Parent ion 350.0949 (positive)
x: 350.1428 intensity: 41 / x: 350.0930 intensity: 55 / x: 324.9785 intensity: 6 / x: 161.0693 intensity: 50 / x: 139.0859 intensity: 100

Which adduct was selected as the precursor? [M+Na]+. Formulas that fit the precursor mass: C14H18FN3O3S (+1.2 ppm), C16H19ClFNO3 (+5.9 ppm), C9H21N5O4S2 (+6.7 ppm); 57 CHNOPSFCl formulas within 10 ppm. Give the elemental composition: C14H18FN3O3S. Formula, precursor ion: C14H18FN3NaO3S+. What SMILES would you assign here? COc1cn(C)nc1C(C)NS(=O)(=O)c1cc(C)cc(F)c1. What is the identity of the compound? 3-fluoro-N-[1-(4-methoxy-1-methyl-1H-pyrazol-3-yl)ethyl]-5-methylbenzene-1-sulfonamide. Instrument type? Bruker timsTOF Pro 2. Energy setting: 20/40 eV combined. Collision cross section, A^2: 182.2.
